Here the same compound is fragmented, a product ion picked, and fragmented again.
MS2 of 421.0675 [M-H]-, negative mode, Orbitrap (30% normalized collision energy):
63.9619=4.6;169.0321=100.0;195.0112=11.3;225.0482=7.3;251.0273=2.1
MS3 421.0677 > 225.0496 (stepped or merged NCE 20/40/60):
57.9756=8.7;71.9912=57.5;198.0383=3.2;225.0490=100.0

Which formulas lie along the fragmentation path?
C22H17N2O3S2- -(C9H8O3S)-> C13H9N2S-
Molecular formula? C22H18N2O3S2
Tentative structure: Cc1ccc(S(=O)(=O)CC(=O)Nc2nc(-c3ccc4ccccc4c3)cs2)cc1
